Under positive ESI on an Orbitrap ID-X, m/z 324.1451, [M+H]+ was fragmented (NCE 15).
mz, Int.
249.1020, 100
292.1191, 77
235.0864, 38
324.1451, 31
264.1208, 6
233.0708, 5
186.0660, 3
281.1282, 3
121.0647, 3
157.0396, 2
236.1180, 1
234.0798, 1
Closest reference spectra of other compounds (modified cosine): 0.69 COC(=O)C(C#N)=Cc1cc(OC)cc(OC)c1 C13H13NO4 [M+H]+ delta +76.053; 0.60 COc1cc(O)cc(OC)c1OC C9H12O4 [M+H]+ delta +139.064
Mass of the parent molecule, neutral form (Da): 323.1382
Possible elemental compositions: C17H25NOS2 (+0.2 ppm), C14H21ClF3N3 (+0.7 ppm), C17H17N5O2 (-1.2 ppm), C10H22F4N3O2P (-2.3 ppm); 18 CHNOPSFCl formulas within 5 ppm
Elemental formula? C17H17N5O2
Annotated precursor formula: C17H18N5O2+
Top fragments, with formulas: 292.1191 C16H14N5O+
Moieties: amide, methoxy, benzene ring
SMILES: c1(-c2cccc(NC(=O)C(OC)c3ccccc3)c2)nnnn1C
